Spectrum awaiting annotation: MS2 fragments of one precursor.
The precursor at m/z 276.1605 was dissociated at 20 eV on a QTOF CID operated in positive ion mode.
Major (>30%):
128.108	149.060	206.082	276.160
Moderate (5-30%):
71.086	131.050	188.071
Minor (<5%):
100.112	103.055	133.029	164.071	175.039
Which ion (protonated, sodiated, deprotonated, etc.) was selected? [M+H]+. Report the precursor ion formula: C16H22NO3+. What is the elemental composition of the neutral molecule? C16H21NO3. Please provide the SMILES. C(=O)(CC1OC(=O)c2ccccc21)N(C)C(CC)CC. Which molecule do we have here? N-methyl-2-(3-oxo-1,3-dihydro-2-benzofuran-1-yl)-N-(pentan-3-yl)acetamide.
